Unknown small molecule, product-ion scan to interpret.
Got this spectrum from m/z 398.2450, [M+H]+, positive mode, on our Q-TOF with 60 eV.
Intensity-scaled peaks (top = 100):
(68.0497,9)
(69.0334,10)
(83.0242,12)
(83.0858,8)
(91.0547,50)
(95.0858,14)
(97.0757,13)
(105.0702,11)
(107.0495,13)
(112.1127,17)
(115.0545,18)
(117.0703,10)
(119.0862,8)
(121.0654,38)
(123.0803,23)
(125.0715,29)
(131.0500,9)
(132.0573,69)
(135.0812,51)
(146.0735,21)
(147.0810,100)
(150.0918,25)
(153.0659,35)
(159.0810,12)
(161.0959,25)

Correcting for [M+H]+, the parent compound comes out at 398.2450 - 1.0073 = 397.2377 Da.
Entry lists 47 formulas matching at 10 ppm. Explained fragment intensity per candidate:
C20H32FN3O4 +0.1 ppm, 100%
C16H31N9OS +1.2 ppm, 100%
C23H31N3O3 +3.0 ppm, 100%
C18H32ClN7O +5.1 ppm, 100%
Candidate C23H31N3O3 preferred (+3.0 ppm, RDBE 10); candidates such as C20H32FN3O4 achieve the same coverage only with more heteroatom kinds.
Taking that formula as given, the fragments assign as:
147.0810 C10H11O+, loss of C13H21N3O2
135.0812 C9H11O+, loss of C14H21N3O2
132.0573 C7H6N3+, loss of C16H26O3
121.0654 C8H9O+, loss of C15H23N3O2; methoxybenzyl
91.0547 C7H7+, loss of C16H25N3O3; benzyl/tropylium
Explained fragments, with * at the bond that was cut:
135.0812 *Cc1ccc(OC)cc1C*
What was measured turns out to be COc1ccc2c(c1)CN(C(=O)CCCc1nc(C)no1)C(C1CCCCC1)C2, i.e. C23H31N3O3.
